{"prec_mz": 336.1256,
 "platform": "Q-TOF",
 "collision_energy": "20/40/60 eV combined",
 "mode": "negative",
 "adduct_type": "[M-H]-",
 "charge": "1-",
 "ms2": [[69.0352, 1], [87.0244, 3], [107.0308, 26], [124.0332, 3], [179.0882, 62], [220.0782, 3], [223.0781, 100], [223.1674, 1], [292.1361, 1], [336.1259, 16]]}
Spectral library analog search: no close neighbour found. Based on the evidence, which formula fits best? C17H20FNO5. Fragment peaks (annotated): 223.0781 C12H12FO3-; 179.0882 C11H12FO-; 107.0308 C7H4F-; 87.0244 C7H3-. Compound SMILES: O=C(O)C1COCCN1C(=O)c1ccc(F)c(COCC2CC2)c1. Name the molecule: 4-{3-[(cyclopropylmethoxy)methyl]-4-fluorobenzoyl}morpholine-3-carboxylic acid.
